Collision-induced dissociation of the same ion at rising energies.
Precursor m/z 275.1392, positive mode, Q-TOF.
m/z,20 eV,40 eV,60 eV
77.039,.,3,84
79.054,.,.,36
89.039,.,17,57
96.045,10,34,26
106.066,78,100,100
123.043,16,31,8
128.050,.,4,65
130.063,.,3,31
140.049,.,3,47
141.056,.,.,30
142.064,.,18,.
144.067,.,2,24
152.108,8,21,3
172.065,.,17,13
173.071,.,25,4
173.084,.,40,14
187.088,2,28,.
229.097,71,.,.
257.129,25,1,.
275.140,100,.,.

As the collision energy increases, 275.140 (C15H19N2O3+) gives way to 106.066 (C7H8N+) as the dominant ion.
1. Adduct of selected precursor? [M+H]+
2. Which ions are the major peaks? 257.129 C15H17N2O2+, 229.097 C13H13N2O2+, 187.088 C11H11N2O+, 173.084 C11H11NO+, 173.071 C10H9N2O+, 172.065 C10H8N2O+, 152.108 C9H14NO+, 142.064 C10H8N+
3. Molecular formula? C15H18N2O3
4. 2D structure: CCOCc1ccc(NC(=O)Cc2cc(C)on2)cc1
